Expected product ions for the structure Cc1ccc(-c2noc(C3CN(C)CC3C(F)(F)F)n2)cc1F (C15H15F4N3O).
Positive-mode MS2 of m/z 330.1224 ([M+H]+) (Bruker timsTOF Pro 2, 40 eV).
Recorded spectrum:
180.064[23];177.047[20];163.068[44];160.058[26];152.069[100];132.063[19];112.056[25];103.036[35]
Collision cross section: 177.5
